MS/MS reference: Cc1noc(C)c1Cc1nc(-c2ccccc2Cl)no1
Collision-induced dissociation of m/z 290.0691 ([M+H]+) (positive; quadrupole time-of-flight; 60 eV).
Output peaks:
(68.051,5) C4H6N+
(72.985,4)
(73.008,3) C6H+
(74.016,18) C6H2+
(75.024,52) C6H3+
(84.985,7)
(99.000,60)
(111.000,100) C6H4Cl+
(139.006,6)
(151.006,22) C7H4ClN2+
(179.001,4) C8H4ClN2O+
CCS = 168.6
